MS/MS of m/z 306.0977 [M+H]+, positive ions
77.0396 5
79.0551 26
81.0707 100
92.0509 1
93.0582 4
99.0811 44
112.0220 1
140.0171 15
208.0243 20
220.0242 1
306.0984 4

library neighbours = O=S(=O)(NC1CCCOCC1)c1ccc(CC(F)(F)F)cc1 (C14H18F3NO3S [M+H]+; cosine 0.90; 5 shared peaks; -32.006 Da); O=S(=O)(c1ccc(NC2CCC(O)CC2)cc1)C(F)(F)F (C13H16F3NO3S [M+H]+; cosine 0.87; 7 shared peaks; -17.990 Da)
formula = C13H17F2NO3S
precursor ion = C13H18F2NO3S+
smiles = O=S(=O)(c1ccccc1NC1CCCOCC1)C(F)F
instrument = Bruker timsTOF Pro 2
collision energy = 20/40/60 eV combined
ccs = 159.6
